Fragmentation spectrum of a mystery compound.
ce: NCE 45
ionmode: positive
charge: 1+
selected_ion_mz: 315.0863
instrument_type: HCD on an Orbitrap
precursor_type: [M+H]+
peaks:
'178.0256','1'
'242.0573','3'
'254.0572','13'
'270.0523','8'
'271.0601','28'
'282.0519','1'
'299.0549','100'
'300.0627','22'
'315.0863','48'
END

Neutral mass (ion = [M+H]+): 315.0863 - 1.0073 = 314.0790 Da.
A 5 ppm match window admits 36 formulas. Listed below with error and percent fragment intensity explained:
C17H14O6 0.0 ppm, 100%
C8H16FN4O6P -0.4 ppm, 100%
C9H15F5O6 +0.5 ppm, 98%
C15H16F2O3S +0.6 ppm, 100%
C9H16ClFN4O5 -1.0 ppm, 99%
Fragment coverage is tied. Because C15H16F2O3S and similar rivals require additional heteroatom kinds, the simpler C17H14O6 is chosen (0.0 ppm; RDBE 11).
Sub-formulas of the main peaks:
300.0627 C16H12O6+, loss of a methyl radical (CH3)
299.0549 C16H11O6+, loss of CH4
271.0601 C15H11O5+, loss of C2H4O
270.0523 C15H10O5+, loss of C2H5O
254.0572 C15H10O4+, loss of C2H5O2
Matched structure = Velutin, C17H14O6, COc1cc(O)c2c(=O)cc(-c3ccc(O)c(OC)c3)oc2c1
Positional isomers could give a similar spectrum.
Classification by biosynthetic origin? Shikimates and Phenylpropanoids > Flavonoids > Flavones
